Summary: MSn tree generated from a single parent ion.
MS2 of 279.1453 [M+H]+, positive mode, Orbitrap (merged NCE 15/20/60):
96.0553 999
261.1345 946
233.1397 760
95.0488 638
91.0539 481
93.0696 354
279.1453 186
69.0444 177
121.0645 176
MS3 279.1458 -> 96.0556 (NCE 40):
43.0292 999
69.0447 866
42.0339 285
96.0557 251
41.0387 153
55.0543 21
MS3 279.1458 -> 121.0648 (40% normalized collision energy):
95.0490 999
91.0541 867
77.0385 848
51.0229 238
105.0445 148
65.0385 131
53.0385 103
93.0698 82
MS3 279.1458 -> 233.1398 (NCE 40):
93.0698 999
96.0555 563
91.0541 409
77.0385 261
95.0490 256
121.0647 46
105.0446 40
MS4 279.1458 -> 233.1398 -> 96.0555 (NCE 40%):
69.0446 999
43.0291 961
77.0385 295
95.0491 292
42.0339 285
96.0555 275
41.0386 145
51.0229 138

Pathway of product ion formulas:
C13H19N4O3+ -(C9H13NO3)-> C4H6N3+
C13H19N4O3+ -(C5H10N4O2)-> C8H9O+
C13H19N4O3+ -(CH2O2)-> C12H17N4O+ -(C8H11NO)-> C4H6N3+
Based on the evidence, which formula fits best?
C13H18N4O3
What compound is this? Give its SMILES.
Cn1ncc(CNC(=O)C2(C(=O)O)CC3(CCC3)C2)n1
